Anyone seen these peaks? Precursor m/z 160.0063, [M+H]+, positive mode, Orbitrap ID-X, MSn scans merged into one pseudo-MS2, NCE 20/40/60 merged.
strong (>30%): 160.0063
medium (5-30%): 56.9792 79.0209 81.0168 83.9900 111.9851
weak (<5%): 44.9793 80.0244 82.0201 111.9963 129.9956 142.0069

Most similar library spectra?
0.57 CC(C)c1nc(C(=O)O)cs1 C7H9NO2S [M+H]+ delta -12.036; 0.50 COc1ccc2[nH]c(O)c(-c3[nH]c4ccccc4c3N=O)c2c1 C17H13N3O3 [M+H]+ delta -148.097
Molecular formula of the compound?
C5H5NO3S
Major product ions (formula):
129.9956 C4H4NO2S+; 111.9851 C4H2NOS+; 83.9900 C3H2NS+
Which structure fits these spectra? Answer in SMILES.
O=C(O)c1csc(CO)n1
